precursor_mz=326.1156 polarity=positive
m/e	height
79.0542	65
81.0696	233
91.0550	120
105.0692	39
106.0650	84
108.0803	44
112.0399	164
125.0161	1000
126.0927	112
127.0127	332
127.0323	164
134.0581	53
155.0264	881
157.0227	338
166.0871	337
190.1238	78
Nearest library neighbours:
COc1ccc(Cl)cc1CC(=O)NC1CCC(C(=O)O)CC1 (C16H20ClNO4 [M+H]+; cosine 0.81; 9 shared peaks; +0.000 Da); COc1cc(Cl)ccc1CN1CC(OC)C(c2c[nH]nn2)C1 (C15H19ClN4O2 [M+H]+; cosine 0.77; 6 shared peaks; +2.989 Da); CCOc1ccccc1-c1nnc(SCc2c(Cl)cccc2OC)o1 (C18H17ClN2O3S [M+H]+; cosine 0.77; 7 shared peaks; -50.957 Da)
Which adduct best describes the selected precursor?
[M+H]+
Formula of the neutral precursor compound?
C16H20ClNO4
Any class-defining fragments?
125.0161 = chlorobenzyl
Groups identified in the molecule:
carboxylic acid; amide; benzene ring; aryl chloride
Resolved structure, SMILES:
Cc1cc(Cl)ccc1OCC(=O)NC1CCC(C(=O)O)CC1
Instrument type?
Bruker timsTOF Pro 2
Energy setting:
40 eV
Collision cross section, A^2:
179.7
